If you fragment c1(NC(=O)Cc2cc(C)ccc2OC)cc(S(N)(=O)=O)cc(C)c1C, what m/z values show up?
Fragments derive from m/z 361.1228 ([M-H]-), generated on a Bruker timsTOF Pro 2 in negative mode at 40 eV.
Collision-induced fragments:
79.982  62
120.058  359
135.092  30
161.072  237
183.036  53
199.056  292
225.035  999
Collision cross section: 190.7
